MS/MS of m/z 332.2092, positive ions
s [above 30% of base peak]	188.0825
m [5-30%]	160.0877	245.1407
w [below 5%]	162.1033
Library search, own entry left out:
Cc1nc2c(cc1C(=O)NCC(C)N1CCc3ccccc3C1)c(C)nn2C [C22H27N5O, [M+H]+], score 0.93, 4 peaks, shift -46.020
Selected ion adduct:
[M+H]+
Possible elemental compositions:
C15H30N3O3P (-1.7 ppm), C17H25N5O2 (+3.3 ppm), C12H25F4N5O (+7.2 ppm); 16 CHNOPSFCl formulas within 10 ppm
Formula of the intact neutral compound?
C17H25N5O2
Groups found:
amide; tertiary amine; pyridine; morpholine; pyrazole
Give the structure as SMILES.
Cc1nc2c(cc1C(=O)NCC(C)N1CCOCC1)c(C)nn2C
Instrument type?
Bruker timsTOF Pro 2
Collision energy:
40 eV
Collision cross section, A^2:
183.7
